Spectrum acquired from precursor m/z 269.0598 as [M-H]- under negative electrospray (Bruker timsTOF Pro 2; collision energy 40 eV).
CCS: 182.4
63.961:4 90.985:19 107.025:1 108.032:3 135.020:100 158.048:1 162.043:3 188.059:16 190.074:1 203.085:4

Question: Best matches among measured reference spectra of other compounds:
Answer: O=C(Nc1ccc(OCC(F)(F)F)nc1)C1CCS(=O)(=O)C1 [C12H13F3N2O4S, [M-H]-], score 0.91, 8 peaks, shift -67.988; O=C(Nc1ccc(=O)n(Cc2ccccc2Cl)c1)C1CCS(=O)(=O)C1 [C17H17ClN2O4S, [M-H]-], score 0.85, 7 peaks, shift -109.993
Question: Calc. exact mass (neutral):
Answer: 270.0674
Question: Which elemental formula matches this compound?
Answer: C11H14N2O4S
Question: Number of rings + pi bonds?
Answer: 6
Question: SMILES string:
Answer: O=S1(=O)CCC(C(=O)Nc2ccc(OC)nc2)C1
